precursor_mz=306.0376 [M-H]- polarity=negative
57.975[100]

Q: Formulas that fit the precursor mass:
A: C13H13N3O2S2 (-0.1 ppm), C11H15FNO4PS (+1.7 ppm), C10H14NO8P (-2.7 ppm), C7H19Cl2N5S2 (-3.3 ppm), C21H6FNO (+5.0 ppm); 36 CHNOPSFCl formulas within 5 ppm
Q: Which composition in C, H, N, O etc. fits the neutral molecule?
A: C13H13N3O2S2
Q: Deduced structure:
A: O=c1[nH]c2ccccc2c(=O)n1CCSC1=NCCS1
Q: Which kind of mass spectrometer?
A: Orbitrap ID-X
Q: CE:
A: 60% (normalized)
